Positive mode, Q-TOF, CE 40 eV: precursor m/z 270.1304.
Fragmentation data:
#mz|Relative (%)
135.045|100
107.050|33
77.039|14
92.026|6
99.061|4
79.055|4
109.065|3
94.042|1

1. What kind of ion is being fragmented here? [M+H]+
2. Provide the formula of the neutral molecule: C14H17F2NO2
3. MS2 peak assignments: 135.045 C8H7O2+, 99.061 C6H8F+, 92.026 C6H4O+, 79.055 C6H7+, 77.039 C6H5+
4. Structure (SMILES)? O(C)c1cccc(C(=O)NCC2CCCC2(F)F)c1
